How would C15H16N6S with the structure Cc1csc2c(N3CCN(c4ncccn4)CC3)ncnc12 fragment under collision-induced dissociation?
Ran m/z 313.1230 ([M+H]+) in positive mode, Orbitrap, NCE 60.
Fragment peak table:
{"peaks": [[148.087, 1000, "C8H10N3+"], [192.059, 341, "C9H10N3S+"], [165.048, 281], [122.071, 105, "C6H8N3+"], [97.040, 96], [133.064, 92, "C7H7N3+"], [106.040, 46, "C5H4N3+"], [151.033, 39, "C7H7N2S+"], [96.044, 35], [149.082, 30, "C7H9N4+"], [95.060, 26], [96.056, 26, "C4H6N3+"]]}
